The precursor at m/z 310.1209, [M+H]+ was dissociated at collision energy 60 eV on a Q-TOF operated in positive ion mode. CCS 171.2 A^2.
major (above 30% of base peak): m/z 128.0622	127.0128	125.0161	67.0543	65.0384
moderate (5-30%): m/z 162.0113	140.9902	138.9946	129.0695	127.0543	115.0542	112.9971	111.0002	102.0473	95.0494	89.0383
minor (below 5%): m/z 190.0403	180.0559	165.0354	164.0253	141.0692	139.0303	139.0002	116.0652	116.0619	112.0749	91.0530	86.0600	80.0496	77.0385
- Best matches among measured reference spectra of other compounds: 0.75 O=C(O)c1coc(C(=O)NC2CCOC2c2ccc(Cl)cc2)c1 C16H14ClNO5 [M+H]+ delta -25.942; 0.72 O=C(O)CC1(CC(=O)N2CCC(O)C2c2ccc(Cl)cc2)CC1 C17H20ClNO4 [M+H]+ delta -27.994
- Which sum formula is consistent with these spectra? C16H20ClNO3
- Formula, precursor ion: C16H21ClNO3+
- Are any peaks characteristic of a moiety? 125.0161 = chlorobenzyl
- Notes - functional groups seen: amide, alcohol, benzene ring, pyrrolidine, aryl chloride
- Resolved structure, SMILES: CC1(O)CC(C(=O)N2CCC(O)C2c2ccc(Cl)cc2)C1
